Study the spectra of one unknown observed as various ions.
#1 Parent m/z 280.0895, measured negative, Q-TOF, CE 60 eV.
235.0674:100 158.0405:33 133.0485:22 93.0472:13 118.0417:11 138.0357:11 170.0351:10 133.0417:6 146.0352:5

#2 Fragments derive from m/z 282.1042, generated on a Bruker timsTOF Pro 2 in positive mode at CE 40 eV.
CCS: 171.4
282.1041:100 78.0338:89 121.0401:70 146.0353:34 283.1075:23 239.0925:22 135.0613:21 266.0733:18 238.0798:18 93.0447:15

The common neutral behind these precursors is 281.0968 from 280.0895 as [M-H]-, 281.0969 from 282.1042 as [M+H]+.
1. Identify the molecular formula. C16H12FN3O
2. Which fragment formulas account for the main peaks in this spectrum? from the [M+H]+ precursor, 266.0733 C15H9FN3O+; 238.0798 C14H9FN3+; 146.0353 C7H4N3O+; 135.0613 C9H8F+
3. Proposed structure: c1cncc2nc(C=Cc3cc(F)ccc3C)[nH]c(=O)c12
